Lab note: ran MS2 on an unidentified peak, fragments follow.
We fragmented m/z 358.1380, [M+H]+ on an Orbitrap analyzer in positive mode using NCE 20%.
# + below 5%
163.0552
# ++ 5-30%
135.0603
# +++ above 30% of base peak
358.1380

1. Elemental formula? C19H20FN3OS
2. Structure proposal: O=C(N1CC2CN(c3nccs3)CC2C1)C1(c2ccc(F)cc2)CC1
